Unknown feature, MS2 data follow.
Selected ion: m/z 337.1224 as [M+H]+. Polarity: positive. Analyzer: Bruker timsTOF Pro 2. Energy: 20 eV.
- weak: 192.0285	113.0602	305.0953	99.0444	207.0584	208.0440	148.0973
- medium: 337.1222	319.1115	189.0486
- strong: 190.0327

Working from [M+H]+: M = 337.1224 - 1.0073 = 336.1151 Da.
79 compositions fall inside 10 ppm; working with C16H20N2O4S (+2.2 ppm; RDBE 8).
What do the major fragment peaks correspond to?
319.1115 C16H19N2O3S+, loss of water (H2O)
190.0327 C10H8NOS+, loss of C6H13NO3
189.0486 C10H9N2S+, loss of C6H12O4
Structural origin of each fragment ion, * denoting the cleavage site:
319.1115 *C(=O)CC(C)(COC)NC(=O)CCc1nc2ccccc2s1
190.0327 *C(=O)CCc1nc2ccccc2s1
This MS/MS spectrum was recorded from O=C(CCc1nc2ccccc2s1)NC(C)(COC)CC(=O)O, which has the formula C16H20N2O4S.
